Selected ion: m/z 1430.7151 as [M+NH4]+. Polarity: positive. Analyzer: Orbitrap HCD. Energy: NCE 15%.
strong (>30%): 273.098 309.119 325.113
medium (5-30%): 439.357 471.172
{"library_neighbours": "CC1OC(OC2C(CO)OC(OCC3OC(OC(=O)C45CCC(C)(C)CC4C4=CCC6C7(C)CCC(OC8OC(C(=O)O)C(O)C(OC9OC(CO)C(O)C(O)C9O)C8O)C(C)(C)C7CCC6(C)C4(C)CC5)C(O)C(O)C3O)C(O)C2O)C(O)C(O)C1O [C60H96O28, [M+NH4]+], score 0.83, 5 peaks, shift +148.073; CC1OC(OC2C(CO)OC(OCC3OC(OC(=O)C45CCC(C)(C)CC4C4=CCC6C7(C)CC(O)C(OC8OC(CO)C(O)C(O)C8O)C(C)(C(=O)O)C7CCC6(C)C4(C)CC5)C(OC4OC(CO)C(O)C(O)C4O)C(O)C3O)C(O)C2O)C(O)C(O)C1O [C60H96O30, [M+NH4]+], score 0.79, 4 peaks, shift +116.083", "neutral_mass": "1412.6824", "formula": "C66H108O32", "fragments": "471.172 C18H31O14+; 325.113 C12H21O10+; 309.119 C12H21O9+; 273.098 C12H17O7+", "smiles": "CC1OC(OC2C(CO)OC(OCC3OC(OC(=O)C45CCC(C)(C)CC4C4=CCC6C7(C)CCC(OC8OC(CO)C(O)C(OC9OC(CO)C(O)C(O)C9O)C8O)C(C)(C)C7CCC6(C)C4(C)CC5)C(O)C(O)C3O)C(O)C2O)C(O)C(O)C1OC1OC(CO)C(O)C(O)C1O"}
